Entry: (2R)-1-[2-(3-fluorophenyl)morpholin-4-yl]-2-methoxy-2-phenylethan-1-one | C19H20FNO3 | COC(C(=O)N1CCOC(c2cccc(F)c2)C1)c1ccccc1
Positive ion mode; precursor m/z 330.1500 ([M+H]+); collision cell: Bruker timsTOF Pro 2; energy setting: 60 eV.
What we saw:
105.0704(1000),91.0546(435),103.0548(347),79.0547(341),77.0390(315),117.0582(195),109.0452(173),132.0812(89),115.0547(65),130.0652(43),123.0614(38),136.0559(30),90.0464(30),148.0561(24),109.0298(24),65.0387(23),89.0393(23),135.0473(22)
Ion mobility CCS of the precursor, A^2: 171.5
